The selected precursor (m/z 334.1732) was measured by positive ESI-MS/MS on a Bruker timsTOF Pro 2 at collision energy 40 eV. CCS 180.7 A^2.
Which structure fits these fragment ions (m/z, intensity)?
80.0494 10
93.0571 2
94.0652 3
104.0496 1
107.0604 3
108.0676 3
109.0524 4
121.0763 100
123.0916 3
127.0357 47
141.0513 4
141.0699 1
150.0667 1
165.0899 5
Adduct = [M+H]+
Neutral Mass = 333.1653
Precursor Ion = C18H22F2N3O+
Fragments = 165.0899 C8H11N3O+; 127.0357 C7H5F2+; 121.0763 C7H9N2+; 109.0524 C6H7NO+; 80.0494 C5H6N+
Formula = C18H21F2N3O
Rdbe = 9
Groups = urea, benzene ring, pyridine, aryl fluoride
Name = 1-[1-(2,4-difluorophenyl)-2-methylpropyl]-3-methyl-3-[(pyridin-4-yl)methyl]urea
Smiles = CC(C)C(NC(=O)N(C)Cc1ccncc1)c1ccc(F)cc1F
